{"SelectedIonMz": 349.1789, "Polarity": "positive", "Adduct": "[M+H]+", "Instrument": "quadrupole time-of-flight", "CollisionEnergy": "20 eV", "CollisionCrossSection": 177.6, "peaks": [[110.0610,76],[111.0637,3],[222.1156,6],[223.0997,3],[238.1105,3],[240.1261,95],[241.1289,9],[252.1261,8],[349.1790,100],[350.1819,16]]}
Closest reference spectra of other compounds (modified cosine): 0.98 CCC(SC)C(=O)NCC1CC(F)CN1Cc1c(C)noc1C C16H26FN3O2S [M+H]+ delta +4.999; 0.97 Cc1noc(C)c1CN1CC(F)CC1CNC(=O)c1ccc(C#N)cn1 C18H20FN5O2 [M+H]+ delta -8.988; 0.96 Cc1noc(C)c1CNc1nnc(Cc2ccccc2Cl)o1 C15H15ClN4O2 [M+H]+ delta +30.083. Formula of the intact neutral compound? C16H21FN6O2. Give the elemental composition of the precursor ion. C16H22FN6O2+. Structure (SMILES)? c1(CN2CC(F)CC2CNC(=O)c2nccnc2N)c(C)noc1C.
